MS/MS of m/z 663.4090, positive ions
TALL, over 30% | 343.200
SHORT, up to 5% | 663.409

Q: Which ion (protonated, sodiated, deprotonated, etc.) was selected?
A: [2M+Na]+
Q: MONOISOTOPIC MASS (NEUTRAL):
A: 320.2100
Q: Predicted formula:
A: C18H28N2O3
Q: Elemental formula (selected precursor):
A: C36H56N4NaO6+
Q: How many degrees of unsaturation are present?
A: 6
Q: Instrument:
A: Bruker timsTOF Pro 2
Q: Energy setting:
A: stepped 20/40/60 eV
Q: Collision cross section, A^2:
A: 259.1
